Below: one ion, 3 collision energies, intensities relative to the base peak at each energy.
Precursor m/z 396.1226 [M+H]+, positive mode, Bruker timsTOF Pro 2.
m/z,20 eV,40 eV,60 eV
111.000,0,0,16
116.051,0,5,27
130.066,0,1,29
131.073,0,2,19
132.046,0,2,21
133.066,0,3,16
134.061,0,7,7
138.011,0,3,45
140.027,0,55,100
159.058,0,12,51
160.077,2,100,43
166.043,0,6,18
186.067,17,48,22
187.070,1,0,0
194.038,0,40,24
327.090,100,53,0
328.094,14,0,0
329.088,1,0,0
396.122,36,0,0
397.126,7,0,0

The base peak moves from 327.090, C18H16ClN2O2+, at the lowest energy to 140.027, C7H7ClN+, at the highest.
{"fragments": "327.090 C18H16ClN2O2+, 194.038 C10H9ClNO+, 166.043 C9H9ClN+, 160.077 C10H10NO+, 140.027 C7H7ClN+, 138.011 C7H5ClN+, 132.046 C8H6NO+, 131.073 C9H9N+", "formula": "C20H18ClN5O2", "name": "N-[1-(4-chlorophenyl)-2-oxopyrrolidin-3-yl]-2-[(1H-1,2,4-triazol-1-yl)methyl]benzamide", "smiles": "O=C(NC1CCN(c2ccc(Cl)cc2)C1=O)c1ccccc1Cn1cncn1"}
